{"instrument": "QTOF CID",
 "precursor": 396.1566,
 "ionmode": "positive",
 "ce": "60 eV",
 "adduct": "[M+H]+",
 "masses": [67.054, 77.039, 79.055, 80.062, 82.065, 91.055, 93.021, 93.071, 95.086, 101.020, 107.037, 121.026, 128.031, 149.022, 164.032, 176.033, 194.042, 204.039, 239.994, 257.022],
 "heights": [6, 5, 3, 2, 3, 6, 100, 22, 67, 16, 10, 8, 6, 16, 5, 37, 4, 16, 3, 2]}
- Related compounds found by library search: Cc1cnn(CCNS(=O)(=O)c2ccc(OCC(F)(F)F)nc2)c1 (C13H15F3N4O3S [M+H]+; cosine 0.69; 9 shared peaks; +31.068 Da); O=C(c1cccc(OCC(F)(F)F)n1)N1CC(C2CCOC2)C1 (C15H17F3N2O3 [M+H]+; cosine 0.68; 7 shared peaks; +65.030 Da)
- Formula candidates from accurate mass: C16H24F3N3O3S (+0.7 ppm), C16H27FNO7P (-4.0 ppm), C10H25Cl2F2N9O (-8.6 ppm), C21H24F3NOS (-9.5 ppm); 122 CHNOPSFCl formulas within 10 ppm
- Provide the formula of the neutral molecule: C16H24F3N3O3S
- Candidate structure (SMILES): CN(C)CC1CCC(NS(=O)(=O)c2ccc(OCC(F)(F)F)nc2)CC1
